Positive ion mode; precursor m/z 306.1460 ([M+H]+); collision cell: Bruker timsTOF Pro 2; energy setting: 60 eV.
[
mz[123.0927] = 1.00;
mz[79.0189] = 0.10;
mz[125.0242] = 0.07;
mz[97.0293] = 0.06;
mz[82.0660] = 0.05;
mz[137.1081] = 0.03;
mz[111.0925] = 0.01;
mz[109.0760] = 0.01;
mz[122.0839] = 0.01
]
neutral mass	305.1376
formula	C15H19N3O4
precursor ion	C15H20N3O4+
smiles	Cc1nn(C)c(C)c1CCC(=O)NCc1ccc(C(=O)O)o1
